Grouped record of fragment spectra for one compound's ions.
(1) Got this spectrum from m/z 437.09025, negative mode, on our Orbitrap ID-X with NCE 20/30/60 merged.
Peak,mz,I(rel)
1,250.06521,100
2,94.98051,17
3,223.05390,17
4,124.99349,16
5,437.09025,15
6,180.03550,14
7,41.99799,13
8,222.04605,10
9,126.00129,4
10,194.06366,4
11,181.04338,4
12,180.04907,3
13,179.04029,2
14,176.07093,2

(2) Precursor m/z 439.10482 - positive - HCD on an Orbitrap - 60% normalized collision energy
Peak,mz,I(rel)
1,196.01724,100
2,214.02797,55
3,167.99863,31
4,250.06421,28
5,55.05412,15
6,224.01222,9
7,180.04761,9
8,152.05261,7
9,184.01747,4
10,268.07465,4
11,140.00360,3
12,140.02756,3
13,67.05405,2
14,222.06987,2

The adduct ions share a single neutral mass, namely 438.0975 from 437.09025 as [M-H]-, 438.0975 from 439.10482 as [M+H]+.
Formula: C19H17F3N4O3S
Fragments: from the [M-H]- precursor, 250.06521 C11H12N3O2S-; 41.99799 CNO-
Smiles: O=C(Cn1ncc2c(c1=O)N(CC1CC1)C(=O)CS2)Nc1ccccc1C(F)(F)F
